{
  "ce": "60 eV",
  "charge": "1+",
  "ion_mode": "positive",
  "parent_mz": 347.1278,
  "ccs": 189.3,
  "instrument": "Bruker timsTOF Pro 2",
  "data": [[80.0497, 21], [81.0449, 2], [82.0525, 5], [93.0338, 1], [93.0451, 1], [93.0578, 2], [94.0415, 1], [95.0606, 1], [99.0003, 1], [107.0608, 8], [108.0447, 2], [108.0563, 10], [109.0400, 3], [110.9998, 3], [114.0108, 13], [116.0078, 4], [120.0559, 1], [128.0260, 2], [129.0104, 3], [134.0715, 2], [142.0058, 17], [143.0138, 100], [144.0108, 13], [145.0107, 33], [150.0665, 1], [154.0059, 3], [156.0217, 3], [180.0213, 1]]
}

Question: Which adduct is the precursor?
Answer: [M+H]+
Question: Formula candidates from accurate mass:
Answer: C17H19ClN4O2 (+2.5 ppm), C23H14N4 (-3.8 ppm), C10H16ClFN10O (+7.0 ppm); 87 CHNOPSFCl formulas within 10 ppm
Question: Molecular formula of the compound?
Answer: C17H19ClN4O2
Question: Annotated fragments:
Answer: 142.0058 C6H5ClNO+, 114.0108 C5H5ClN+, 108.0563 C5H6N3+, 82.0525 C4H6N2+
Question: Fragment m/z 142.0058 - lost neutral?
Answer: C11H15N3O
Question: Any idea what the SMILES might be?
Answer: CCCOc1ccc(Cl)cc1NCc1cc(-c2cnn(C)c2)no1
Question: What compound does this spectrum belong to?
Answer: 5-chloro-N-{[3-(1-methyl-1H-pyrazol-4-yl)-1,2-oxazol-5-yl]methyl}-2-propoxyaniline
